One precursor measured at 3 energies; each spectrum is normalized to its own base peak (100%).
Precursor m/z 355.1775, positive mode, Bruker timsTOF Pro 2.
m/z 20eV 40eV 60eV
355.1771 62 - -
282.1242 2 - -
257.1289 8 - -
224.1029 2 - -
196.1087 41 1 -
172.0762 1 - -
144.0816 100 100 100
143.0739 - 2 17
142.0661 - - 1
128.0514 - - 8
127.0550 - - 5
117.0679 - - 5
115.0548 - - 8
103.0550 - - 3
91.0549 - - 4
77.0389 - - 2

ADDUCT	[M+H]+
FORMULA	C19H22N4O3
SMILES	CCc1nnc(C2CC(O)CN2C(=O)Cn2cc(C)c3ccccc32)o1
NAME	1-[(2R,4R)-2-(5-ethyl-1,3,4-oxadiazol-2-yl)-4-hydroxypyrrolidin-1-yl]-2-(3-methyl-1H-indol-1-yl)ethan-1-one
